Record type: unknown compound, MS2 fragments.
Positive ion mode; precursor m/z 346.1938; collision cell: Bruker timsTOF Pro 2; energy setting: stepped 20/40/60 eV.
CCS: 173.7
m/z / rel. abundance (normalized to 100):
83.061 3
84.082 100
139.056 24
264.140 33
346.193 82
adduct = [M+H]+
neutral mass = 345.1853
precursor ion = C19H25FN3O2+
fragments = 264.140 C15H19FNO2+, 139.056 C8H8FO+, 84.082 C5H10N+, 83.061 C4H7N2+
diagnostic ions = 84.082 = tetrahydropyridinium (piperidine type)
formula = C19H24FN3O2
rdbe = 9
groups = amide; methoxy; benzene ring; piperidine; imidazole; aryl fluoride
smiles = COc1ccc(CCC(=O)N2CCCC(n3ccnc3C)C2)cc1F
name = 3-(3-fluoro-4-methoxyphenyl)-1-[3-(2-methyl-1H-imidazol-1-yl)piperidin-1-yl]propan-1-one
